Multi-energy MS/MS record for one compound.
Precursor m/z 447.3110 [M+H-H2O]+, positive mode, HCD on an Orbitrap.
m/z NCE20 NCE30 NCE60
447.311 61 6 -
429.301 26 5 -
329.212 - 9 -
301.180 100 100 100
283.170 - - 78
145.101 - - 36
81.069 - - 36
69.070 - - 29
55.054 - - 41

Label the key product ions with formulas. 429.301 C27H41O4+; 301.180 C19H25O3+; 283.170 C19H23O2+; 145.101 C11H13+; 81.069 C6H9+; 69.070 C5H9+; 55.054 C4H7+
What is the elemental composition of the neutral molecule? C27H44O6
Class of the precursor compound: Lipids and lipid-like molecules > Steroids and steroid derivatives
Pathway, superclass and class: Terpenoids / Steroids
Structure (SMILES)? CC(C)CCC(O)C(C)(O)C1CCC2(O)C3=CC(=O)C4CC(O)C(O)CC4(C)C3CCC12C
Identity: Ponasterone A
